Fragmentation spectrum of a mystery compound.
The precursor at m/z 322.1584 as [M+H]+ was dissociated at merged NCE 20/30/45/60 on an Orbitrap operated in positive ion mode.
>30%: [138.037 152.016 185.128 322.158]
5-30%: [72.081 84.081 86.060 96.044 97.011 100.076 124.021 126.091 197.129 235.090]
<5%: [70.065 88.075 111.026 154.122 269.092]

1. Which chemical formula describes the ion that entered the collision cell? C16H24N3O2S+
2. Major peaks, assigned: 235.090 C12H15N2OS+, 197.129 C10H17N2O2+, 185.128 C9H17N2O2+, 152.016 C7H6NOS+, 138.037 C7H8NS+, 126.091 C7H12NO+, 124.021 C6H6NS+, 86.060 C4H8NO+
3. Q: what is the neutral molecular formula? C16H23N3O2S
4. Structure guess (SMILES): O=C(C1CN(Cc2nc3c(s2)CCC3)CCO1)N1CCCC1
